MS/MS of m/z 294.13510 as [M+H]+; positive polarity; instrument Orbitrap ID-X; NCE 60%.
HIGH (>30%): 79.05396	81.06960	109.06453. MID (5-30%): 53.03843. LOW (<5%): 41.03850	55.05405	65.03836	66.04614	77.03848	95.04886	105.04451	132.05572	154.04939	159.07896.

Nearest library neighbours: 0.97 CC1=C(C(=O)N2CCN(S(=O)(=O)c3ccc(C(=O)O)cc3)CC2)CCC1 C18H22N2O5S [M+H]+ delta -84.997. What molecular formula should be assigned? C16H15N5O. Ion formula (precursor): C16H16N5O+. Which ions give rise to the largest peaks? 109.06453 C7H9O+; 81.06960 C6H9+; 79.05396 C6H7+. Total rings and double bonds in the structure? 12. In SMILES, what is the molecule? CC1=C(C(=O)Nc2cnn(-c3ncccc3C#N)c2)CCC1.
